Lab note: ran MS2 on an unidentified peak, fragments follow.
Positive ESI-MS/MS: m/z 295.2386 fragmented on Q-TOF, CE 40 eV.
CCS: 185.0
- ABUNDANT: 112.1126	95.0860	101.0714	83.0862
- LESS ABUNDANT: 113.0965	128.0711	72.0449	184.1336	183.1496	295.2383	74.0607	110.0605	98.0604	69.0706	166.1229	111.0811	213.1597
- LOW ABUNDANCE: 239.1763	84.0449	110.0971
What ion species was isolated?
[M+H]+
What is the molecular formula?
C17H30N2O2
Putative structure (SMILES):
CC1(C)CC(NC(=O)C2CN(C3CCCCC3)C2)CCO1
